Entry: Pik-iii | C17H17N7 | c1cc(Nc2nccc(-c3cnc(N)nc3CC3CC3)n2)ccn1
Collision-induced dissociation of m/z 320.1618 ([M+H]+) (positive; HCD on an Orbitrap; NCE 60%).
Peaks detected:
INTENSE (30-100%): 278.116; 120.056; 304.132; 290.116; 95.060
MODERATE (5-30%): 201.114; 276.100; 184.087
